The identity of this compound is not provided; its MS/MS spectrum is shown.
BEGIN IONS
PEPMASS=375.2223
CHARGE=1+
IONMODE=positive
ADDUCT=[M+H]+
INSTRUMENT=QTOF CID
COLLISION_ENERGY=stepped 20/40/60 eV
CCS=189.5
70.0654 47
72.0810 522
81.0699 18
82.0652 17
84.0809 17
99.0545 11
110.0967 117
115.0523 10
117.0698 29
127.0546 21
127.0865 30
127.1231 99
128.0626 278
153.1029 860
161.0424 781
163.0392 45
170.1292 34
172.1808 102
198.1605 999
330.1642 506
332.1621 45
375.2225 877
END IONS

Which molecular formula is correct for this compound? C20H30N4OS
Best-matching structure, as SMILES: CC(NC(=O)NC1CCN(CCN(C)C)CC1)c1cc2ccccc2s1
